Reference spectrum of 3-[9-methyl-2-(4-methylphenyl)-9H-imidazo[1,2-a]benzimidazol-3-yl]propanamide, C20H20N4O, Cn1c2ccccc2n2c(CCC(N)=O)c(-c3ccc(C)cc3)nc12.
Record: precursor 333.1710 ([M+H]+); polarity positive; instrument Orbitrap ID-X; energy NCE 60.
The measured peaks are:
m/z,intensité,attribution
129.0691,0.03,
244.0866,0.02,C16H10N3+
258.1025,0.18,C17H12N3+
259.1104,0.20,
260.1180,0.03,C17H14N3+
274.1341,1.00,C18H16N3+
275.1420,0.02,
